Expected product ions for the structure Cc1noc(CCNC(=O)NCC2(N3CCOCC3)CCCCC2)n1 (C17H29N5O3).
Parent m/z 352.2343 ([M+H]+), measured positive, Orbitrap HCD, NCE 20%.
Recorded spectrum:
+++ [above 30% of base peak]: m/z 128.0818 [C5H10N3O+], 225.1598 [C12H21N2O2+], 265.1658 [C13H21N4O2+], 352.2338 [C17H30N5O3+]
++ [5-30%]: m/z 88.0756 [C4H10NO+], 112.1119 [C7H14N+], 154.0610 [C6H8N3O2+], 171.0877 [C6H11N4O2+]
